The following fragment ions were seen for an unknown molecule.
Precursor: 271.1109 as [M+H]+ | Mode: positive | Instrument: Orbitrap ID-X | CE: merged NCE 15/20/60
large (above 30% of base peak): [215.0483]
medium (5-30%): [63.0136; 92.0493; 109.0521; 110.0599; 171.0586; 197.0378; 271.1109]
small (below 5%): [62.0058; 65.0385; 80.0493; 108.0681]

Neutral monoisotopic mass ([M+H]+): 271.1109 - 1.0073 = 270.1036 Da
Formula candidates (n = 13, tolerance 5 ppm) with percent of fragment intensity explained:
C10H20F2N2S2 +0.1 ppm, 56%
C12H18N2O3S -0.7 ppm, 100%
C11H20ClFO4 +0.8 ppm, 56%
C10H12F2N6O -1.6 ppm, 83%
Peak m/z 171.0586 is consistent with C7H11N2OS+, a subformula of C12H18N2O3S but not of C10H12F2N6O.
Fragment-based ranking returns C12H18N2O3S; error = -0.7 ppm, RDBE = 5.
Formulas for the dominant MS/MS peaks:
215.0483 C8H11N2O3S+, loss of butene (C4H8)
197.0378 C8H9N2O2S+, loss of C4H10O
171.0586 C7H11N2OS+, loss of a Boc group, as isobutene + CO2 (C5H8O2)
109.0521 C6H7NO+, loss of C6H12NO2S
92.0493 C6H6N+, loss of C6H13NO3S
Fragment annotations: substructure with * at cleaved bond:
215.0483 *OC(=O)Nc1cccc(S(C)(=N)=O)c1
197.0378 *C(=O)Nc1cccc(S(C)(=N)=O)c1
171.0586 *Nc1cccc(S(C)(=N)=O)c1
92.0493 *Nc1cccc(*)c1
Assigned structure CC(C)(C)OC(=O)Nc1cccc(S(C)(=N)=O)c1; molecular formula C12H18N2O3S.
